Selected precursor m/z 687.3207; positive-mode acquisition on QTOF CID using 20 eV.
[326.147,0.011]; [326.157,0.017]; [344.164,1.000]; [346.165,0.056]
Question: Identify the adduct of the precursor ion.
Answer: [2M+H]+
Question: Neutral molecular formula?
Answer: C15H25N3O4S
Question: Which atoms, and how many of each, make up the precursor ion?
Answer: C30H51N6O8S2+
